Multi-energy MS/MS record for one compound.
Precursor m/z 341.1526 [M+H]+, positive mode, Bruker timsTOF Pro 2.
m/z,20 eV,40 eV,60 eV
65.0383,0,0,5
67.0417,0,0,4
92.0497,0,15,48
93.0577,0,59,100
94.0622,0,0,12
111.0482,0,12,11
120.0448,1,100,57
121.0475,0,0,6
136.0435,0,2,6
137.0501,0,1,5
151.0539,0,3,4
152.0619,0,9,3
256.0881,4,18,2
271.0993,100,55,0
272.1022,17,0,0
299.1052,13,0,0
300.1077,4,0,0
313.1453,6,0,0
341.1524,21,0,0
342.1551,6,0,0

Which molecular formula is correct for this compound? C17H17FN6O. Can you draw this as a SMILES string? CC(C)n1nnnc1-c1ccc(NC(=O)Cc2cccnc2)cc1F.
